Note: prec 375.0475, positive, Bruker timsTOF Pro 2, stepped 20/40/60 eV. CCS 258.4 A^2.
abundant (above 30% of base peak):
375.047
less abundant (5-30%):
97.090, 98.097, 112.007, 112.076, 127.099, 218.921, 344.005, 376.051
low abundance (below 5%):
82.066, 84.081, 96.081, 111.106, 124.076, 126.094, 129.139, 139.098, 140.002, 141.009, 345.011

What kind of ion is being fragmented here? [M+H]+. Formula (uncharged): C15H20BrClN2O2. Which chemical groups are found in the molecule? amide; secondary amine; benzene ring; piperidine; aryl chloride; aryl bromide. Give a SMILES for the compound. c1(Cl)cc(Br)ccc1OCC(=O)N1CCCC(CNC)C1.
